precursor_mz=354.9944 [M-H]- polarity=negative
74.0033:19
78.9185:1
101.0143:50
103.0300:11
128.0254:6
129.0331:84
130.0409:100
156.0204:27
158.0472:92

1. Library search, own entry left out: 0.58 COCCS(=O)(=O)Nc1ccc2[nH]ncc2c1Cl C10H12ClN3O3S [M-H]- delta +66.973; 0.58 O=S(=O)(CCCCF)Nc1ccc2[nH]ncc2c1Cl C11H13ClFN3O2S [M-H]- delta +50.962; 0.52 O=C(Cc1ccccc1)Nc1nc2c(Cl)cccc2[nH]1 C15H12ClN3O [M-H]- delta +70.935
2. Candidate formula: C14H9BrN6O
3. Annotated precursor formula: C14H8BrN6O-
4. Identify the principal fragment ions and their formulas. 158.0472 C7H4N5-, 128.0254 C7H2N3-, 103.0300 C6H3N2-, 101.0143 C6HN2-
5. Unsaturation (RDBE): 13
6. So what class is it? N-phenylureas
7. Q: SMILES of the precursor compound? C(#N)c1ccc(NC(=O)Nc2ccccc2Br)c2n[nH]nc12
8. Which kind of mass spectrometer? Orbitrap ID-X
9. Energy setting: NCE 60%
